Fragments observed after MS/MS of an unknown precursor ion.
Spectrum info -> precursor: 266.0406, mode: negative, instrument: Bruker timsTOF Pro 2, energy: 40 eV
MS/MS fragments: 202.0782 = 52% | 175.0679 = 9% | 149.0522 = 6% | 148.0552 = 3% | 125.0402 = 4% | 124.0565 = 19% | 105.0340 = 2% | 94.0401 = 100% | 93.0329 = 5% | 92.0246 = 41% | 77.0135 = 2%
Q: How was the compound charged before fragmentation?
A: [M-H]-
Q: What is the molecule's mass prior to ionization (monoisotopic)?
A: 267.0478
Q: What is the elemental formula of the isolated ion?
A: C11H9FN3O2S-
Q: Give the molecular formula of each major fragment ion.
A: 94.0401 C4H4N3-; 92.0246 C4H2N3-
Q: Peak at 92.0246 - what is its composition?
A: C4H2N3-
Q: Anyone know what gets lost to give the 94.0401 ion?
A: C7H5FO2S
Q: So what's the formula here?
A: C11H10FN3O2S
Q: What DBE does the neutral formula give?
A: 8
Q: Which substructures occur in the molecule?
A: aniline nitrogen, sulfonamide, benzene ring, pyrimidine, aryl fluoride
Q: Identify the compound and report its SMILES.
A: Cc1ccc(S(=O)(=O)Nc2ncccn2)cc1F
